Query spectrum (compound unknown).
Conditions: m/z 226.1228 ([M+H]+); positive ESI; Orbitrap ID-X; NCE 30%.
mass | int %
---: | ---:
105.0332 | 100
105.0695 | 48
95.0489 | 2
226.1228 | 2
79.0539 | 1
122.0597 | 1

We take [M+H]+, so the intact neutral weighs 226.1228 - 1.0073 = 225.1155 Da.
Within 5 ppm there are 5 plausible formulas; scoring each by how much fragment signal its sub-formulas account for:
C7H17ClFN5 -0.6 ppm, 32%
C15H15NO +0.7 ppm, 100%
C5H13F2N7O +2.5 ppm, 100%
C7H19N3O3S +3.6 ppm, 0%
C12H16FNO2 -4.4 ppm, 100%
Rather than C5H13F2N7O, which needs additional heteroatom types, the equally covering C15H15NO is selected (+0.7 ppm, RDBE 9).
Identify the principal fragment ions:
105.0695 C8H9+, loss of C7H7NO
105.0332 C7H5O+, loss of C8H11N; benzoyl
Hit: N-phenethylbenzamide, C15H15NO, c1cccc(C(=O)NCCc2ccccc2)c1
Chemical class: Benzenoids > Benzene and substituted derivatives
